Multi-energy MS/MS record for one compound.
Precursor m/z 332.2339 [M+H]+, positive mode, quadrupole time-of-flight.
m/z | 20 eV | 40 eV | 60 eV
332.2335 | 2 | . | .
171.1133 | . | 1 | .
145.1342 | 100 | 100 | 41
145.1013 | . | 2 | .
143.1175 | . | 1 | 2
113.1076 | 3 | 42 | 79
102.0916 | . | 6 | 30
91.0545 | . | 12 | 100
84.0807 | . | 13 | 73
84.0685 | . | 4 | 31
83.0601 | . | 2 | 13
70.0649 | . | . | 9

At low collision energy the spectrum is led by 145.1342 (C7H17N2O+); at high energy, 91.0545 (C7H7+) takes over.
Anyone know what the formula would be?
C19H29N3O2
Candidate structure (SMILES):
COCCN1CCN(C(=O)NC(Cc2ccccc2)C2CC2)CC1
